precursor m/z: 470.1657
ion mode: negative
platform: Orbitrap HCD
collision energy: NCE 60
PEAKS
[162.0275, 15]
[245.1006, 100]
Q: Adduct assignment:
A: [M+HCOO]-
Q: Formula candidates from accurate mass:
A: C19H22F3N5O3 (+0.1 ppm), C12H30F2N5O5PS (+0.4 ppm), C24H25ClFN3O (+1.1 ppm), C22H21F2N5O2 (+2.7 ppm), C24H28ClN3S (-4.1 ppm); 74 CHNOPSFCl formulas within 5 ppm
Q: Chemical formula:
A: C19H22F3N5O3
Q: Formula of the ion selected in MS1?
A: C20H23F3N5O5-
Q: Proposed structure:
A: COc1ccc(NC(=O)N2CCC(Nc3cc(C(F)(F)F)ncn3)CC2)cc1OC
